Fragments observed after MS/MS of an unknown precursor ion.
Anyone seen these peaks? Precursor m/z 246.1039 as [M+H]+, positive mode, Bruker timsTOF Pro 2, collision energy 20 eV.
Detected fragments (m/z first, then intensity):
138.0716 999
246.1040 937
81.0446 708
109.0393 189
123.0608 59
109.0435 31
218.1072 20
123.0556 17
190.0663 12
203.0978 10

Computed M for [M+H]+: 246.1039 - 1.0073 = 245.0966
For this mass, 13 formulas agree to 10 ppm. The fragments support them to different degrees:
C13H12FN3O +0.7 ppm, 98%
C10H13F2N3O2 -3.9 ppm, 96%
C8H15N5O2S +8.1 ppm, 96%
Given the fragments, C13H12FN3O is the most plausible formula (+0.7 ppm; RDBE 9).
The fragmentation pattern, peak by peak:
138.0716 C8H9FN+, loss of C5H4N2O
123.0608 C8H8F+, loss of C5H5N3O
109.0435 C7H6F+, loss of C6H7N3O; fluorobenzyl
109.0393 C5H5N2O+, loss of C8H8FN
81.0446 C4H5N2+, loss of C9H8FNO
The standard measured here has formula C13H12FN3O and structure Cc1cc(CNC(=O)c2cnccn2)ccc1F.
